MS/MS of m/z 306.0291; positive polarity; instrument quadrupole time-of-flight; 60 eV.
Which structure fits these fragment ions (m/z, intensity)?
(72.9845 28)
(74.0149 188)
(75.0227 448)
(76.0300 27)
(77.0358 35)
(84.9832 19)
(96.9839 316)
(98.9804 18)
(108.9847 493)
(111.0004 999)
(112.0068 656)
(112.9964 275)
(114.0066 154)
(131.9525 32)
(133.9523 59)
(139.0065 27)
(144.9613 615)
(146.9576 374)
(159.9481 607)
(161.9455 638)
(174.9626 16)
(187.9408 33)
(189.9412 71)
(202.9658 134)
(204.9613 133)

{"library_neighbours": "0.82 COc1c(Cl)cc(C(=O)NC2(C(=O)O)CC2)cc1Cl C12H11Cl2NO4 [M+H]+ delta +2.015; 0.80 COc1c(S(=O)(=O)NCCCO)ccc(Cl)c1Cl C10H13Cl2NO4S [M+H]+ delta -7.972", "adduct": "[M+H]+", "candidate_formulas": "C12H13Cl2NO4 (-1.1 ppm), C9H12N3O5PS (-5.6 ppm), C16H4FN3O3 (-6.1 ppm); 67 CHNOPSFCl formulas within 10 ppm", "formula": "C12H13Cl2NO4", "rdbe": "6", "smiles": "c1(C(=O)NC(C)(C)C(=O)O)cc(Cl)c(OC)c(Cl)c1"}
